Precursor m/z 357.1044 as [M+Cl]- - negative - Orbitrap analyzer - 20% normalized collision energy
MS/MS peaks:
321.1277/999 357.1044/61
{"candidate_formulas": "C14H24F2N2S2 (+0.3 ppm), C16H22N2O3S (-0.4 ppm), C9H22N8OS2 (-2.5 ppm), C9H16F6N6 (+2.9 ppm), C11H22F4N2O2S (+3.7 ppm); 22 CHNOPSFCl formulas within 5 ppm", "formula": "C16H22N2O3S", "groups": "amide, sulfonamide, benzene ring", "smiles": "CC(=O)Nc1ccc(S(=O)(=O)NCC2CC3CCC2C3)cc1"}
